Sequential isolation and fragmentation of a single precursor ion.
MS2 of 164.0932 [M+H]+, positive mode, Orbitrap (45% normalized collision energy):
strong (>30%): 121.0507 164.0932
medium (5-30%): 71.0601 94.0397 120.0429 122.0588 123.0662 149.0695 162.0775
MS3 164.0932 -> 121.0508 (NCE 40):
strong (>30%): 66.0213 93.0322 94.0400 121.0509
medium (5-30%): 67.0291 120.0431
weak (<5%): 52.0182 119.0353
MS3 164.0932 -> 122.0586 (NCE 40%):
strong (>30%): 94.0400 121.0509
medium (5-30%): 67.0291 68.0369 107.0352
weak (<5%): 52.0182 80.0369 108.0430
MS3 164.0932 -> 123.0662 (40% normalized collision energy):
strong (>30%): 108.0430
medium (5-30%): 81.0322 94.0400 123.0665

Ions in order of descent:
C7H10N5+ -(C2H5N)-> C5H5N4+
C7H10N5+ -(C2H4N)-> C5H6N4+
C7H10N5+ -(C2H3N)-> C5H7N4+
FORMULA: C7H9N5
SMILES: CN(C)c1ncnc2nc[nH]c12
NAME: 6-dimethylaminopurine
